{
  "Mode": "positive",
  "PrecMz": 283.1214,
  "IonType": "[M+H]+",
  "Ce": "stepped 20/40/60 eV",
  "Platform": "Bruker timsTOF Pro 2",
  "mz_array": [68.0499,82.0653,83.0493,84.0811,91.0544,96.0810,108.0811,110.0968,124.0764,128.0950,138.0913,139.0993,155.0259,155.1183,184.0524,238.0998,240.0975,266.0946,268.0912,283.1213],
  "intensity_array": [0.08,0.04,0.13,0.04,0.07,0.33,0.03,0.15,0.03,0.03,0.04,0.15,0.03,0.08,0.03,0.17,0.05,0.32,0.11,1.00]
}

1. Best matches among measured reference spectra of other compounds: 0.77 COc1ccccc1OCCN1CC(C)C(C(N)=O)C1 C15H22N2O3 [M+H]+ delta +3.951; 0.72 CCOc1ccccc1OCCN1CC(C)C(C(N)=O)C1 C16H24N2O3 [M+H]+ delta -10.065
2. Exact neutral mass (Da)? 282.1135
3. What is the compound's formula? C14H19ClN2O2
4. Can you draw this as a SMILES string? CC1CN(CCOc2ccc(Cl)cc2)CC1C(N)=O
